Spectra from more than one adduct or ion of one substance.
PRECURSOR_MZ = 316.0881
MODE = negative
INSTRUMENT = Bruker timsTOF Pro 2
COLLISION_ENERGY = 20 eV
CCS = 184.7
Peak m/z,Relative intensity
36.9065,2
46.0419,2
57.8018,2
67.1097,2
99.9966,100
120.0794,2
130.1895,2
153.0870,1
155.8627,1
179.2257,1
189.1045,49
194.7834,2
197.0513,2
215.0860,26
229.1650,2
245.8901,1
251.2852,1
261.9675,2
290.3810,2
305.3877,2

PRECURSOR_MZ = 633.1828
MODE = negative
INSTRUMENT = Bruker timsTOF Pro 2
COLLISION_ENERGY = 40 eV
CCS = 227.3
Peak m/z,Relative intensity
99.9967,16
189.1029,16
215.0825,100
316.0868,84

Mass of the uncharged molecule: 317.0954 from 316.0881 as [M-H]-, 317.0950 from 633.1828 as [2M-H]-.
Molecular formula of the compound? C14H15N5O2S. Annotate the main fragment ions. from the [2M-H]- precursor, 215.0825 C12H11N2O2-, 189.1029 C11H13N2O-, 99.9967 C2H2N3S-. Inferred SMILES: O=C(Nc1nncs1)NC(CO)Cc1c[nH]c2ccccc12.
